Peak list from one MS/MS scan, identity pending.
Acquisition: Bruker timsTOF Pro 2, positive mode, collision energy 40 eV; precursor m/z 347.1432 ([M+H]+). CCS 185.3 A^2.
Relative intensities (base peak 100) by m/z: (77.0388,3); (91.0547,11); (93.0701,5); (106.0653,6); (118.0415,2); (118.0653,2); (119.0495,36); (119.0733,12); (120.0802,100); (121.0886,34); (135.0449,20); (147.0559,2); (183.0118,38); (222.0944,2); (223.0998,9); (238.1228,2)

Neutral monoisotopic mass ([M+H]+): 347.1432 - 1.0073 = 346.1359 Da
At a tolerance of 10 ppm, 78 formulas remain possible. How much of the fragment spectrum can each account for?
C11H22N8OS2 +0.4 ppm, 100%
C18H20ClFN4 -0.4 ppm, 100%
C13H17F3N6O2 -1.7 ppm, 100%
C18H22N2O3S +2.3 ppm, 100%
C16H19FN6S -4.8 ppm, 100%
NOTE: C18H22N2O3S and C11H22N8OS2 tie on coverage -> reporting C18H22N2O3S (+2.3 ppm, RDBE 9)
Annotated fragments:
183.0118 C8H7O3S+, loss of C10H16N2
121.0886 C8H11N+, loss of C10H12NO3S
120.0802 C8H10N+, loss of C10H13NO3S
119.0733 C8H9N+, loss of C10H14NO3S
119.0495 C8H7O+, loss of C10H16N2O2S
These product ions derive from Cc1ccc(CN(C)C)cc1NS(=O)(=O)c1ccc2c(c1)CCO2, molecular formula C18H22N2O3S.
